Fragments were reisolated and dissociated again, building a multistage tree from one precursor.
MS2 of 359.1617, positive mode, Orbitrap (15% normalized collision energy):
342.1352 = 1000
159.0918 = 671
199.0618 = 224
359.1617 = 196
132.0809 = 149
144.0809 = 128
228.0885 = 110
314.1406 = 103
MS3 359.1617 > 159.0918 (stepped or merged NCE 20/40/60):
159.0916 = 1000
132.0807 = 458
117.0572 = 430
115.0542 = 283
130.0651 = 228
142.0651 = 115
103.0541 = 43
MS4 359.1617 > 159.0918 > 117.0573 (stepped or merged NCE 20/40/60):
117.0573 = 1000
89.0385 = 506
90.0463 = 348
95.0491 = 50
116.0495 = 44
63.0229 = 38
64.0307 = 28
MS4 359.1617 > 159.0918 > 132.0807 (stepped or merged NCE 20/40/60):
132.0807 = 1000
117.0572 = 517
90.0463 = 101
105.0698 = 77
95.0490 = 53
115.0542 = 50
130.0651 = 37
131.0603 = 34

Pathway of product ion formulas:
C20H19N6O+ -(C10H8N4O)-> C10H11N2+ -(C2H4N)-> C8H7N+
C20H19N6O+ -(C10H8N4O)-> C10H11N2+ -(CHN)-> C9H10N+
So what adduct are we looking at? [M+H]+
Candidate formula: C20H18N6O
State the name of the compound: Rhosin
Compound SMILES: NC(Cc1c[nH]c2ccccc12)C(=O)NN=Cc1ccc2nccnc2c1
